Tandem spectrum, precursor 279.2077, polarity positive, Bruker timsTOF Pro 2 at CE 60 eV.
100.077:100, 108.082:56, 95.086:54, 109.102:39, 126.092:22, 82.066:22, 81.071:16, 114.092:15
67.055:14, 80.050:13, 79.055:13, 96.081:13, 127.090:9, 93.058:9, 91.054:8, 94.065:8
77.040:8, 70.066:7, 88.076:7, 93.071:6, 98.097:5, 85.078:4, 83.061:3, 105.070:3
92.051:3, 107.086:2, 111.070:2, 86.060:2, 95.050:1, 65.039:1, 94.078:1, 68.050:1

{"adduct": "[M+H]+", "neutral_mass": "278.1994", "formula": "C16H26N2O2", "precursor_ion": "C16H27N2O2+", "smiles": "O=C(CC1CC2CCC1C2)N1CC(N2CCC(O)C2)C1", "name": "2-{bicyclo[2.2.1]heptan-2-yl}-1-{3-[(3R)-3-hydroxypyrrolidin-1-yl]azetidin-1-yl}ethan-1-one"}
